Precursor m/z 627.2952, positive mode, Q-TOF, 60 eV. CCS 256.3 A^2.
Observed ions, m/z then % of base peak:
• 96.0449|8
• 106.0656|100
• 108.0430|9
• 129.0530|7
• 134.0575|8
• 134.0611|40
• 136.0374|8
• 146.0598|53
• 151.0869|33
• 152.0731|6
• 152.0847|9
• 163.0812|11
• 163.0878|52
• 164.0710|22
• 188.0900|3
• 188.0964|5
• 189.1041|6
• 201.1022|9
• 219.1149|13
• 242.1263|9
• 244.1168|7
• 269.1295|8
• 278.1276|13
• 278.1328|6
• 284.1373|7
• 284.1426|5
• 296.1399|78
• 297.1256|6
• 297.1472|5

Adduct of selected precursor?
[2M+H]+
What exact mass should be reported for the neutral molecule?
313.1426
Write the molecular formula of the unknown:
C17H19N3O3
Connectivity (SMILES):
Cc1cnc(C(=O)NC2CCOC2c2ccc(=O)[nH]c2)cc1C
